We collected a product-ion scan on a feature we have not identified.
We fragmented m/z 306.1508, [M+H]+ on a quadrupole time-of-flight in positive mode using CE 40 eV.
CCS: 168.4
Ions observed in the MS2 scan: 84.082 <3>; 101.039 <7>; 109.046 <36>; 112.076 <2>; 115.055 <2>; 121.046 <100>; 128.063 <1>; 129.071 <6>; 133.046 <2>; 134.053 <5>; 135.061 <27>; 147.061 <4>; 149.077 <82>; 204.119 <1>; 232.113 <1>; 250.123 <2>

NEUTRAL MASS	305.1427
DIAGNOSTIC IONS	109.046 = fluorobenzyl
FORMULA	C17H20FNO3
RDBE	8
SMILES	CC1(C(=O)O)CCN(C(=O)C2(c3ccc(F)cc3)CCC2)C1
